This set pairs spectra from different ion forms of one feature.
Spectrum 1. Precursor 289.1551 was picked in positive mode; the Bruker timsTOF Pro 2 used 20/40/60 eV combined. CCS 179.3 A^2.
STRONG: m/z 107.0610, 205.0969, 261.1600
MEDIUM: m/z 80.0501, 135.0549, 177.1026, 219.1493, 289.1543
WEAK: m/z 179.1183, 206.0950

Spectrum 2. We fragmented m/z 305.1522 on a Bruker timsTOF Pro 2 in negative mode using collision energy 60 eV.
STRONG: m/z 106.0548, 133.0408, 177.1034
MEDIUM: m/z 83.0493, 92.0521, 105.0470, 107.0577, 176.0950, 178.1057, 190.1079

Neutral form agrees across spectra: 306.1584 from 289.1551 as [M+H-H2O]+, 306.1595 from 305.1522 as [M-H]-.
FORMULA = C16H22N2O4
FRAGMENTS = from the [M-H]- precursor, 177.1034 C10H13N2O-, 133.0408 C7H5N2O-, 106.0548 C6H6N2-, 105.0470 C6H5N2-, 92.0521 C6H6N-
SMILES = CC(C)C(=O)Nc1ccc(NC(=O)CC(C)(C)C(=O)O)cc1
